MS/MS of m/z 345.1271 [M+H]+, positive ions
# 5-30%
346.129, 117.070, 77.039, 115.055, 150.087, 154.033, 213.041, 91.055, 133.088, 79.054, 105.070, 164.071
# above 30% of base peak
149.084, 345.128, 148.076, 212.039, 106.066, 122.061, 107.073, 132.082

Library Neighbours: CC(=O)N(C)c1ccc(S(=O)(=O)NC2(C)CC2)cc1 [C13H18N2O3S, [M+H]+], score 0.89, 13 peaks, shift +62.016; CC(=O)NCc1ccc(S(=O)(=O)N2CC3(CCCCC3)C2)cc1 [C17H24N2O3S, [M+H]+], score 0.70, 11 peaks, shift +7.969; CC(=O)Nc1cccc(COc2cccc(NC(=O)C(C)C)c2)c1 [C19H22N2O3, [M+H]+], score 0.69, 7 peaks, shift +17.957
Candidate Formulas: C18H20N2O3S (+1.0 ppm), C13H26FO5PS (-7.1 ppm), C10H18F6N2O4 (+8.0 ppm), C7H17F5N6O4 (-9.6 ppm), C13H24ClF2N2O2P (-9.8 ppm); 80 CHNOPSFCl formulas within 10 ppm
Formula: C18H20N2O3S
Fragments: 212.039 C9H10NO3S+, 149.084 C9H11NO+, 148.076 C9H10NO+, 132.082 C9H10N+, 106.066 C7H8N+
Diagnostic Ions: 91.055 = benzyl/tropylium, 77.039 = phenyl
Name: N-methyl-N-{4-[(2-phenylcyclopropyl)sulfamoyl]phenyl}acetamide
Smiles: CN(C(C)=O)c1ccc(S(=O)(=O)NC2CC2c2ccccc2)cc1
Instrument: Bruker timsTOF Pro 2
Collision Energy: 20/40/60 eV combined
Ccs: 186.7
